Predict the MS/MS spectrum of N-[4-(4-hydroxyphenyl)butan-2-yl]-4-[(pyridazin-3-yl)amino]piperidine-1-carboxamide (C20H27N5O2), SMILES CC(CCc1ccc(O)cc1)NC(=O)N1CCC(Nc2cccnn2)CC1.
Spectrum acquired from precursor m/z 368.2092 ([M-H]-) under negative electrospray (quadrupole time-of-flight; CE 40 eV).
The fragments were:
94.040|0.115
120.055|0.090
171.045|0.048
177.114|1.000
190.090|0.133
CCS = 200.0
